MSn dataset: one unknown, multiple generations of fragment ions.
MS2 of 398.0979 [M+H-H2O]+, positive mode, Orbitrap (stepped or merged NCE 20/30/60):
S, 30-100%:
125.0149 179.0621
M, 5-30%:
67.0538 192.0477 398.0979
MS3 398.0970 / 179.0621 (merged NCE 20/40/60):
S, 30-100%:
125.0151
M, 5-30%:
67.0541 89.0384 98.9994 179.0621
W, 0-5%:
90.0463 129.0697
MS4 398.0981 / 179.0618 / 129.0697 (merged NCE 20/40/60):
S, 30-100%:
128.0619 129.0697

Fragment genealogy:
C22H21ClNO2S+, minus C11H9NO2S gives C11H12Cl+, minus CH3Cl gives C10H9+
Question: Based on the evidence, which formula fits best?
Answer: C22H22ClNO3S
Question: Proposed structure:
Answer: O=C(NCC(O)(c1ccsc1)c1ccco1)C1(c2ccc(Cl)cc2)CCCC1
